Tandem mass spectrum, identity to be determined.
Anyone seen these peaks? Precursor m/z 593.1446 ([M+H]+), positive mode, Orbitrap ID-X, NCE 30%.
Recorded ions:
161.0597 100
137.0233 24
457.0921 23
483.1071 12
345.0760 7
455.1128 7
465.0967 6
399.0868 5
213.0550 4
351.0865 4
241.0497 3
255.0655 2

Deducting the [M+H]+ adduct from the precursor gives 593.1446 - 1.0073 = 592.1373 Da.
With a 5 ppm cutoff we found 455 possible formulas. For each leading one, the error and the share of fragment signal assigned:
C29H21N8O5P +0.1 ppm, 100%
C30H21ClN8O4 -0.2 ppm, 100%
C34H24O10 +0.6 ppm, 100%
Coverage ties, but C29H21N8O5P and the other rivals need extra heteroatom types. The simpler C34H24O10 is right (+0.6 ppm; RDBE 23).
Annotated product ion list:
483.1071 C28H19O8+, loss of C6H6O2
465.0967 C28H17O7+, loss of C6H8O3
457.0921 C26H17O8+, loss of C8H8O2
455.1128 C27H19O7+, loss of C7H6O3
345.0760 C21H13O5+, loss of C13H12O5
161.0597 C10H9O2+, loss of C24H16O8
137.0233 C7H5O3+, loss of C27H20O7
Portions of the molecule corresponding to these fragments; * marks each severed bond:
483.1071 *C12Oc3cc(-c4cc5ccc(O)cc5o4)cc(O)c3C3C(=O)C4(C)CC(c5ccc(O)cc5O4)C31O2
457.0921 *c1cc(O)c2c(c1)OC1(c3ccc(O)cc3O)OC13C1CC(C)(Oc4cc(O)ccc41)C(=O)C23
161.0597 *C1CC(*)(C)Oc2cc(O)ccc21
Solution: Mulberrofuran q (C34H24O10), SMILES CC12CC(c3ccc(O)cc3O1)C13OC1(c1ccc(O)cc1O)Oc1cc(-c4cc5ccc(O)cc5o4)cc(O)c1C3C2=O.
Which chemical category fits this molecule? Phenylpropanoids and polyketides > 2-arylbenzofuran flavonoids
Taxonomic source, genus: Morus
